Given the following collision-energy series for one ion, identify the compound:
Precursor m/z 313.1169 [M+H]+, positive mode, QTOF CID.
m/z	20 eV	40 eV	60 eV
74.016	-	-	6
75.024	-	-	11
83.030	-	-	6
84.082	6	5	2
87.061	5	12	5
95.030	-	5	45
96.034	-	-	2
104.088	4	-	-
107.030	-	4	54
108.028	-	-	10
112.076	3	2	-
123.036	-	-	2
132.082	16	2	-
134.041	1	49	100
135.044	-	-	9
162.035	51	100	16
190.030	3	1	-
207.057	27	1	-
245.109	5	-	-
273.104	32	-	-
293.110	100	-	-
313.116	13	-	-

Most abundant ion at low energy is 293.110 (C15H15F2N2O2+); at high energy it is 134.041 (C8H5FN+).
1. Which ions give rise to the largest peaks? 293.110 C15H15F2N2O2+; 273.104 C15H14FN2O2+; 207.057 C10H8FN2O2+; 162.035 C9H5FNO+; 134.041 C8H5FN+; 132.082 C6H11FNO+; 95.030 C6H4F+; 87.061 C5H8F+
2. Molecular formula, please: C15H15F3N2O2
3. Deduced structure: CC(F)(F)C(C)(C)NC(=O)c1cc(-c2ccc(F)cc2)no1
